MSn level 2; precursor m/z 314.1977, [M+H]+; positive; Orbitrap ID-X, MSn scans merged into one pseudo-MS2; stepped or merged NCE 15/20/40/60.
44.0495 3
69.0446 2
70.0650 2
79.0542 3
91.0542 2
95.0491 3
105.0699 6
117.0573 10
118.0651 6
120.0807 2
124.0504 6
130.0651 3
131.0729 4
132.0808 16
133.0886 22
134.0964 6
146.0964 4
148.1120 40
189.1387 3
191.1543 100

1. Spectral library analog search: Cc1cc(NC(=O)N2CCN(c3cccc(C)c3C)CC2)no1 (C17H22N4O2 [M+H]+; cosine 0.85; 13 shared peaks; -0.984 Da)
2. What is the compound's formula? C17H23N5O
3. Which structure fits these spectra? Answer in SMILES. Cc1cccc(N2CCN(C(=O)Nc3cnn(C)c3)CC2)c1C
